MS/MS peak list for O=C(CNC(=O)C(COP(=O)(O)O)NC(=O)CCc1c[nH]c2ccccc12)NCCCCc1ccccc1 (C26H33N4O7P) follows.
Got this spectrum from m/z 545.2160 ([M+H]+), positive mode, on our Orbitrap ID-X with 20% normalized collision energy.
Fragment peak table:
**INTENSE (30-100%)** 130.0648 [C9H8N+]; 207.1492 [C12H19N2O+]; 318.1817 [C17H24N3O3+]; 447.2401 [C26H31N4O3+]
**MODERATE (5-30%)** 150.1273 [C10H16N+]; 169.0605; 241.0966 [C14H13N2O2+]; 276.1702 [C15H22N3O2+]; 298.1190 [C16H16N3O3+]
